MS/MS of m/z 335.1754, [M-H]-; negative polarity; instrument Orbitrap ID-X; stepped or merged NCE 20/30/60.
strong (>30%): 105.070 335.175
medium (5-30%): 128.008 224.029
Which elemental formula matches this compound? C21H24N2O2. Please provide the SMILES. Cc1cccc(CC(=O)Nc2ccc(C)c(N3CCCCC3=O)c2)c1.
